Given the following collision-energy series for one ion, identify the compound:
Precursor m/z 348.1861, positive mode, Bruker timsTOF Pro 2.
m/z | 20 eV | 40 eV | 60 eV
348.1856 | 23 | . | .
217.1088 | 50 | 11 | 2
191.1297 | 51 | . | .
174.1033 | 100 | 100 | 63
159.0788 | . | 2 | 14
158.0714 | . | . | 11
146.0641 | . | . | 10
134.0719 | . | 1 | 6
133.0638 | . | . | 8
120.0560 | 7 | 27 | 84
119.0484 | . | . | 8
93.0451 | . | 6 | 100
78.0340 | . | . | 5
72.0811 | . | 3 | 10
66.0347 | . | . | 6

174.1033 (C10H12N3+) dominates at low energy and 93.0451 (C5H5N2+) at high energy.
1. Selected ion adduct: [M+H]+
2. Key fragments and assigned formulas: 217.1088 C11H13N4O+; 191.1297 C10H15N4+; 174.1033 C10H12N3+; 158.0714 C9H8N3+; 146.0641 C6H12NOS+; 120.0560 C6H6N3+; 93.0451 C5H5N2+
3. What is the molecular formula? C17H25N5OS
4. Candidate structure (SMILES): CSC1CCC(NC(=O)NC(c2nnc3ccccn23)C(C)C)C1
